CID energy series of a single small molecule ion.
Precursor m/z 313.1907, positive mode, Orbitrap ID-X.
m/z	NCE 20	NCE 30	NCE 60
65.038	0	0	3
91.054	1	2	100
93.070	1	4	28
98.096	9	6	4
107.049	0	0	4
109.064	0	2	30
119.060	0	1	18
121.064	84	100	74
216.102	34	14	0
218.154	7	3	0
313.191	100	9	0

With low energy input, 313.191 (C19H25N2O2+) is the prominent product ion; with high energy input, 91.054 (C7H7+) is.
Ion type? [M+H]+
Anyone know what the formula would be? C19H24N2O2
Annotation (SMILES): COc1ccccc1CN1CCCC(COc2ccncc2)C1
